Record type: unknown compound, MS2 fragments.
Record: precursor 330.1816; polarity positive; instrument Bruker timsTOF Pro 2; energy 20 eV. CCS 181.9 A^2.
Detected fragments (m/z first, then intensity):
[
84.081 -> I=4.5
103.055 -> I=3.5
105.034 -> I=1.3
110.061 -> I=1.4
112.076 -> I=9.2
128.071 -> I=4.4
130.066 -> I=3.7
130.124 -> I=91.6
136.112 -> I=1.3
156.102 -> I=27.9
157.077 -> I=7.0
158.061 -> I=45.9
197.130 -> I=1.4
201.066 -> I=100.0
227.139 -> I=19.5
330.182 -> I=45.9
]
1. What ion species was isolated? [M+H]+
2. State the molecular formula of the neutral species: C18H23N3O3
3. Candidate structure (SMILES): c1oc(-c2ccccc2)nc1CNC(=O)N1CCC(COCC)C1
